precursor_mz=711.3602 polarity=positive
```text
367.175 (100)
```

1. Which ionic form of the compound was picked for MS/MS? [2M+Na]+
2. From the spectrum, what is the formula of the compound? C18H24N4O3
3. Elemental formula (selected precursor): C36H48N8NaO6+
4. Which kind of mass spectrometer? Bruker timsTOF Pro 2
5. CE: 20 eV
6. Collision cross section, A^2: 262.0
